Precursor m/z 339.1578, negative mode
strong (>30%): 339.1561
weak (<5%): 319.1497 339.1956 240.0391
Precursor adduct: [M-H]-. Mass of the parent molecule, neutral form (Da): 340.1650. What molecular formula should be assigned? C19H23F3O2. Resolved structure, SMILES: CCCCCCCCC=C1C=C(C(F)(F)F)c2cc(O)c(O)cc21. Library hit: (E/Z)-E64FC26. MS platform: Orbitrap ID-X. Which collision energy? NCE 20.
